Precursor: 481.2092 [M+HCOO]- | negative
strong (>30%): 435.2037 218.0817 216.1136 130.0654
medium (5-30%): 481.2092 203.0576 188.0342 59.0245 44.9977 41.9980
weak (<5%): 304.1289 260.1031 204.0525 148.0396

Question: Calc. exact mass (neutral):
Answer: 436.2111
Question: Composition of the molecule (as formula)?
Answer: C24H28N4O4
Question: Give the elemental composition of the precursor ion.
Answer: C25H29N4O6-
Question: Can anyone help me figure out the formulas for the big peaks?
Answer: 435.2037 C24H27N4O4-, 218.0817 C12H12NO3-, 216.1136 C12H14N3O-
Question: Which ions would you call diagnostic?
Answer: 41.9980 = cyanate
Question: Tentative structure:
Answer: COc1ccc(N2CC(NC(=O)NCCn3c(C)cc4ccccc43)CC2=O)cc1OC
Question: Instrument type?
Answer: Orbitrap ID-X
Question: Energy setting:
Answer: merged NCE 15/20/60
